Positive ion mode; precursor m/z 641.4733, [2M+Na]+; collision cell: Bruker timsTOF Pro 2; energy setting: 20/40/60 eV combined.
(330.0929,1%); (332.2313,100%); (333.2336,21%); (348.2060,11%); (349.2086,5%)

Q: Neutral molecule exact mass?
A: 309.2416
Q: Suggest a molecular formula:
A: C17H31N3O2
Q: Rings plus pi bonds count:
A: 4
